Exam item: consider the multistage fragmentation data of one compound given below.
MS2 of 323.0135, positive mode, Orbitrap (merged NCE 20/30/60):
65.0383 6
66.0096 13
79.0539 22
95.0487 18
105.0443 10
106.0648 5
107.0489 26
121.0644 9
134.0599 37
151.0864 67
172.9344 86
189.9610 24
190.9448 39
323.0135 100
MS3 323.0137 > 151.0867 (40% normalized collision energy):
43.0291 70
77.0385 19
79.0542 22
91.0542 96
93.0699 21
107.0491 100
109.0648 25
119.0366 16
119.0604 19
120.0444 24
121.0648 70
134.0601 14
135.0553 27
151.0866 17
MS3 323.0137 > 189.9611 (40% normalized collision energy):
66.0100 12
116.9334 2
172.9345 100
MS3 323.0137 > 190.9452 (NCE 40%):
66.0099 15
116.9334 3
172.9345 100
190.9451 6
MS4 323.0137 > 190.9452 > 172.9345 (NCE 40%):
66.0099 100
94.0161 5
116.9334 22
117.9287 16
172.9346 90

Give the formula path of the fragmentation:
C12H12BrN4O2+ -(C4HBrN2O)-> C8H11N2O+
C12H12BrN4O2+ -(C8H7NO)-> C4H5BrN3O+
Q: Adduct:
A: [M+H]+
Q: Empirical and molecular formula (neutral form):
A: C12H11BrN4O2
Q: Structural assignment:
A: c1(Br)cn[nH]c1C(=O)NN=Cc1ccccc1OC
Q: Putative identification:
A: 4-bromo-N'-(2-methoxybenzylidene)-1H-pyrazole-5-carbohydrazide
